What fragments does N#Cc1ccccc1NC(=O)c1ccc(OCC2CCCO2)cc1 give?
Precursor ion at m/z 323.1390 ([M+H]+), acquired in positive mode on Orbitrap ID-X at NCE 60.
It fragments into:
5 to 30%: m/z 57.070 [C4H9+]; 67.054 [C5H7+]; 85.064 [C5H9O+]; 117.044 [C7H5N2+]; 145.039 [C8H5N2O+]; 239.081 [C14H11N2O2+]
over 30%: m/z 43.018 [C2H3O+]; 121.028 [C7H5O2+]
